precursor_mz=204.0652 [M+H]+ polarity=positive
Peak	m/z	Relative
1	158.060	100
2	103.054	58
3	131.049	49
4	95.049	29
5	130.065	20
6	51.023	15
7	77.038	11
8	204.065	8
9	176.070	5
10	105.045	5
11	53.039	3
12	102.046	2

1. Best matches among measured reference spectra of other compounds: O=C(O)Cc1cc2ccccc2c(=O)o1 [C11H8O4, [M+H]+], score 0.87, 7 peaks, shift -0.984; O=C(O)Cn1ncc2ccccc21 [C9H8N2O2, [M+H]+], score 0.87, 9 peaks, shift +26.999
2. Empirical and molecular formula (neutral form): C11H9NO3
3. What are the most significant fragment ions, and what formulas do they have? 176.070 C10H10NO2+, 158.060 C10H8NO+, 130.065 C9H8N+, 77.038 C6H5+
4. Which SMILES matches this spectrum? O=C(O)Cc1cc2ccccc2c(=O)[nH]1
5. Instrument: Orbitrap ID-X, MSn scans merged into one pseudo-MS2
6. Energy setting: merged NCE 20/30/40/60
